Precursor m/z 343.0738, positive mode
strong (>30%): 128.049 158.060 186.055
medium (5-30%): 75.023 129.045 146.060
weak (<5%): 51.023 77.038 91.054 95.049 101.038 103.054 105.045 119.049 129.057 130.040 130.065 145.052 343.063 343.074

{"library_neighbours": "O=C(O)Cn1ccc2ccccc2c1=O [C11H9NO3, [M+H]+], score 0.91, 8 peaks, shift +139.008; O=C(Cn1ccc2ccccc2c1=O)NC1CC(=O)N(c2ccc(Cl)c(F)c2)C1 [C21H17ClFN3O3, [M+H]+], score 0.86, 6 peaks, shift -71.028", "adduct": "[M+H]+", "neutral_mass": "342.0674", "candidate_formulas": "C16H16ClFO5 (-1.5 ppm), C19H15ClO4 (+1.9 ppm), C17H14N2O4S (-2.6 ppm), C16H12FN4O2P (-4.9 ppm); 59 CHNOPSFCl formulas within 5 ppm", "formula": "C17H14N2O4S", "groups": "ester; amide; methoxy; benzene ring; pyridine; thiophene", "smiles": "COC(=O)c1sccc1NC(=O)COc1cccc2cccnc12", "instrument": "Orbitrap ID-X, MSn scans merged into one pseudo-MS2", "collision_energy": "stepped or merged NCE 15/20/40/60"}
